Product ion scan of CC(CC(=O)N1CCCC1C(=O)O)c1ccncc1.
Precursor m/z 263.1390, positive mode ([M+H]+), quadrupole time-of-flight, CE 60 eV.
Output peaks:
M/Z = 70.0658; 77.0394; 79.0420; 80.0493; 91.0544; 92.0498; 93.0584; 104.0504; 105.0577; 106.0660; 118.0666; 120.0816
abundance = 11; 13; 28; 15; 5; 8; 7; 14; 16; 100; 12; 85
ann = C4H8N+; C6H5+; C5H5N+; C5H6N+; C7H7+; C6H6N+; C6H7N+; C7H6N+; C7H7N+; C7H8N+; C8H8N+; C8H10N+
CCS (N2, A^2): 159.1
